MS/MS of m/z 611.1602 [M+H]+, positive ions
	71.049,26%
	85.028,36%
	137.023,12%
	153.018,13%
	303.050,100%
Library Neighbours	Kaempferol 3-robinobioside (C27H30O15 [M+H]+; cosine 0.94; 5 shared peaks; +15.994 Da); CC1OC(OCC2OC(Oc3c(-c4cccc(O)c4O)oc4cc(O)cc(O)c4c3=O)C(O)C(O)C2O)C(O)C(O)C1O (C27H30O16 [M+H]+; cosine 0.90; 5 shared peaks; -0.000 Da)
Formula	C27H30O16
Fragments	303.050 C15H11O7+; 153.018 C7H5O4+; 137.023 C7H5O3+; 85.028 C4H5O2+; 71.049 C4H7O+
Diagnostic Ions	153.018 = flavonoid A-ring RDA ion (1,3A+)
Np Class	Shikimates and Phenylpropanoids > Flavonoids
Groups	phenol, alcohol, glycoside, benzene ring
Smiles	CC1OC(OCC2OC(Oc3c(-c4ccc(O)c(O)c4)oc4cc(O)cc(O)c4c3=O)C(O)C(O)C2O)C(O)C(O)C1O
Name	RUTIN
Reported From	Hypericum perforatum, Styphnolobium japonicum, Vitis vinifera, Ginkgo biloba and 666 more
Instrument	Orbitrap ID-X
Collision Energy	60% (normalized)
